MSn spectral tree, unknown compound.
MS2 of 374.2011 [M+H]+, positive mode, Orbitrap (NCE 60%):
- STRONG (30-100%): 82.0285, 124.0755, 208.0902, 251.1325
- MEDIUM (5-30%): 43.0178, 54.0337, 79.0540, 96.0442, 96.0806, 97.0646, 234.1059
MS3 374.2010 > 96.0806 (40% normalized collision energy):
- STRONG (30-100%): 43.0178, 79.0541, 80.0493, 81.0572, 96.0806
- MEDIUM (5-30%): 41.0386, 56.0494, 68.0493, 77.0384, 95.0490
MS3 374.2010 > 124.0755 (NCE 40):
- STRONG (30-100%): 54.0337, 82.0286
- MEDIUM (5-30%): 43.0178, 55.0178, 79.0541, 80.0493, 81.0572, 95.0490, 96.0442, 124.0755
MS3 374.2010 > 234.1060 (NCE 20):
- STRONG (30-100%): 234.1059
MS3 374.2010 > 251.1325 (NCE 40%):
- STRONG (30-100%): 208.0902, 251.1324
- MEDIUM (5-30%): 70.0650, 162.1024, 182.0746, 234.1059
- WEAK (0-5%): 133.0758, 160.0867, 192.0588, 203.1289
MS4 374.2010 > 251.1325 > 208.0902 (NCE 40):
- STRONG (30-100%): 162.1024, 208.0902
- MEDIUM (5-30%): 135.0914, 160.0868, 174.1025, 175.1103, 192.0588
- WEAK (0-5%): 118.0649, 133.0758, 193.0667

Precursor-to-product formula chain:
C19H28N5OS+ -(C13H18N4OS)-> C6H10N+
C19H28N5OS+ -(C12H18N4S)-> C7H10NO+
C19H28N5OS+ -(C7H12N2O)-> C12H16N3S+
C19H28N5OS+ -(C7H9NO)-> C12H19N4S+ -(C2H5N)-> C10H14N3S+
Q: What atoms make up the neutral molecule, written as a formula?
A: C19H27N5OS
Q: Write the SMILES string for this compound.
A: CSc1nc(C2CC2)cc(N2CCN(Cc3ncoc3C(C)C)CC2)n1
